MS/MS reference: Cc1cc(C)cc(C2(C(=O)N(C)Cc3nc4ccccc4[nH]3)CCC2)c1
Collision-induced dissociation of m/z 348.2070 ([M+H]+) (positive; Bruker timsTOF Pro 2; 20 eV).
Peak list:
masses: [131.0610,131.0858,159.1173,162.1031,218.1550,317.1660,348.2078]
heights: [70,62,788,86,29,45,1000]
ann: ["C8H7N2+","C10H11+","C12H15+","C9H12N3+","C14H20NO+","C21H21N2O+","C22H26N3O+"]
